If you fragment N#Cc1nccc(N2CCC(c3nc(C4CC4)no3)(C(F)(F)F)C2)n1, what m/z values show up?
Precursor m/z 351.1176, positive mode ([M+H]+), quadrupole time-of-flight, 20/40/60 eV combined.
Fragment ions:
tall, over 30%: 241.0704 [C10H8F3N4+], 351.1183 [C15H14F3N6O+]
medium, 5 to 30%: 133.0518, 137.0218, 201.0590, 221.0641, 269.0656 [C11H8F3N4O+]
short, up to 5%: 284.0762 [C11H9F3N5O+]
CCS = 182.5
